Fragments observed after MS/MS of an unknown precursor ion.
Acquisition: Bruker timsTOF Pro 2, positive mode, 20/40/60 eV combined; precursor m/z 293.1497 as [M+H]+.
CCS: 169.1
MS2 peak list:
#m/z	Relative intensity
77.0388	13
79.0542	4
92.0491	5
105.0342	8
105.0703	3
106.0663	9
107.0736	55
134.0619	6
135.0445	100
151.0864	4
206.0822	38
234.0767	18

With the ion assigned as [M+H]+, the free molecule has mass 293.1497 - 1.0073 = 292.1424.
23 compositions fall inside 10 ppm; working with C15H20N2O4 (+0.4 ppm; RDBE 7).
Product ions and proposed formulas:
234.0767 C12H12NO4+, loss of C3H9N
206.0822 C11H12NO3+, loss of C4H9NO
135.0445 C8H7O2+, loss of C7H14N2O2; methylenedioxybenzyl or methoxybenzoyl
107.0736 C7H9N+, loss of C8H12NO4
106.0663 C7H8N+, loss of C8H13NO4
105.0342 C7H5O+, loss of C8H16N2O3
77.0388 C6H5+, loss of C9H16N2O4; phenyl
Candidate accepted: CCN(C)C(=O)C(C)NC(=O)Cc1ccc2c(c1)OCO2, C15H20N2O4.
